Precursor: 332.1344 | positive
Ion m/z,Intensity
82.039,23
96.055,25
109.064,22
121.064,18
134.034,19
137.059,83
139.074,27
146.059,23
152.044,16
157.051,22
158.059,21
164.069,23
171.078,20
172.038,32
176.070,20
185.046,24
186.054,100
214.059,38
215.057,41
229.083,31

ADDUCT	[M+H]+
FORMULA	C15H17N5O4
FRAGMENTS	139.074 C8H11O2+, 137.059 C8H9O2+, 121.064 C8H9O+, 109.064 C7H9O+
SMILES	COC(=O)C1=C(C)Nc2nnnn2C1c1ccc(OC)cc1OC
INSTRUMENT	Orbitrap ID-X
COLLISION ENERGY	NCE 60%
